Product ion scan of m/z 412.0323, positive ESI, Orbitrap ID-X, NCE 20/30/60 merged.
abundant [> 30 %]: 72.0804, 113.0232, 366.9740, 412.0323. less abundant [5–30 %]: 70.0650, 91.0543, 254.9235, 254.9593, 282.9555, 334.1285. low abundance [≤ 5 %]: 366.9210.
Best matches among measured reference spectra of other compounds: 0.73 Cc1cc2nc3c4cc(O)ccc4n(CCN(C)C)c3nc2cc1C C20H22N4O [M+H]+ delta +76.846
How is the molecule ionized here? [M+H]+
Which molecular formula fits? C16H18BrN3O3S
SMILES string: C(CN(C)C)N(C(=O)C1=COCCO1)c1nc2ccc(Br)cc2s1
